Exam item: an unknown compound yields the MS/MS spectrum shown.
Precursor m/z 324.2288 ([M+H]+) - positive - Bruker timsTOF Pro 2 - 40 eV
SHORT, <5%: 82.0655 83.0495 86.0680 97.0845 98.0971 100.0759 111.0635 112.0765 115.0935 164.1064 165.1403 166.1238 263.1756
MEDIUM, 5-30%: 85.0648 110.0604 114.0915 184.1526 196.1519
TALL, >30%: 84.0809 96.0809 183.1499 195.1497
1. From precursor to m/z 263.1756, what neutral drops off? C2H7NO
2. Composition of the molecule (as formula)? C17H29N3O3
3. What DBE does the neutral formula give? 5
4. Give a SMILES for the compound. O=C(N1CCCC(N2CCCCC2=O)C1)C1(OC)CCNCC1
